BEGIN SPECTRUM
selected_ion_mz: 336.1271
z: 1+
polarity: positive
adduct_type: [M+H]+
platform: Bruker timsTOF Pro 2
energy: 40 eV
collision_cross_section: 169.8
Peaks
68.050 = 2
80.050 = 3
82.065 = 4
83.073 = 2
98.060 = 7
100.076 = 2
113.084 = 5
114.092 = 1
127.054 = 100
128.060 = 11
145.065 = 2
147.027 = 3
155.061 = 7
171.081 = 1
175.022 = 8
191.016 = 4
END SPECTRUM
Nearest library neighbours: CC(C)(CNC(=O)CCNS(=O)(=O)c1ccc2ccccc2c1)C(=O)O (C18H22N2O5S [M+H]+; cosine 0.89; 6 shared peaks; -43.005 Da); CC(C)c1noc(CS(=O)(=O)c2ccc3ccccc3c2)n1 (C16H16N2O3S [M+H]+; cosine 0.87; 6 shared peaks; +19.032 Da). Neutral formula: C17H21NO4S. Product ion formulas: 175.022 C10H7OS+; 127.054 C10H7+; 98.060 C5H8NO+. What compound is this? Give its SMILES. c1(S(=O)(=O)N2CC(OC)CC2COC)ccc2ccccc2c1.
